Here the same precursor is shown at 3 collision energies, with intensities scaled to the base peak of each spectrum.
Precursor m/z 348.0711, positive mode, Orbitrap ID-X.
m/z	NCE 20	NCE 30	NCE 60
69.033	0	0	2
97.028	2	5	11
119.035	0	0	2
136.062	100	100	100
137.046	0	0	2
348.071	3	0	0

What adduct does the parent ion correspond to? [M+H]+
For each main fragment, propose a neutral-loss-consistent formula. 136.062 C5H6N5+, 97.028 C5H5O2+
So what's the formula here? C10H14N5O7P
Natural-product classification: Carbohydrates > Nucleosides > Purine nucleos(t)ides
Q: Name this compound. 5'-adenylic acid
Please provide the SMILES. Nc1ncnc2c1ncn2C1OC(COP(=O)(O)O)C(O)C1O
Source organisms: Homo sapiens, Caenorhabditis elegans and others
